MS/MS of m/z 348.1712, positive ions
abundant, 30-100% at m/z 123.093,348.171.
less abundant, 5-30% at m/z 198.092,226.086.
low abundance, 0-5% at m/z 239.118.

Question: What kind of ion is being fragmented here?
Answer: [M+H]+
Question: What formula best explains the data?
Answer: C21H21N3O2
Question: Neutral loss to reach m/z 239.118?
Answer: C6H7NO
Question: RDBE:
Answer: 13
Question: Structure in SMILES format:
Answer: Cc1cccc(N(C)C(=O)Cc2cccc(OCc3cccnc3)c2)n1
Question: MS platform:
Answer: Bruker timsTOF Pro 2
Question: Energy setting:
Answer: 20 eV
Question: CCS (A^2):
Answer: 174.2
